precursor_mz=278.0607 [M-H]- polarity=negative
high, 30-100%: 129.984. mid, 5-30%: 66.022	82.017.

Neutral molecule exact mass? 279.0678
Candidate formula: C12H13N3O3S
Determine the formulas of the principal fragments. 129.984 C3H2N2O2S-
Notes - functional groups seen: aniline nitrogen, sulfonamide, benzene ring, pyrazole
2D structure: C1C(C)Oc2ccccc2N1S(=O)(=O)c1cn[nH]c1
MS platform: Bruker timsTOF Pro 2
Collision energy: 40 eV
Collision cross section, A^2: 156.8
